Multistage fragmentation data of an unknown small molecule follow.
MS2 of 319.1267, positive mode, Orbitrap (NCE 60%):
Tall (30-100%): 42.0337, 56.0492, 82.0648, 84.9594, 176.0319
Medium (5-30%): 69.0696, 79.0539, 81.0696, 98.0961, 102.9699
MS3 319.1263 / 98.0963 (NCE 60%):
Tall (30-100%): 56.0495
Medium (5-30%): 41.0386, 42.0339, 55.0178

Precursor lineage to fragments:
C14H18F3N2O3+, minus C8H6F3NO3 gives C6H12N+
Precursor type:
[M+H]+
Neutral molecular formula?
C14H17F3N2O3
Proposed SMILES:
CC1(O)CCN(C(=O)Nc2ccc(OC(F)(F)F)cc2)CC1
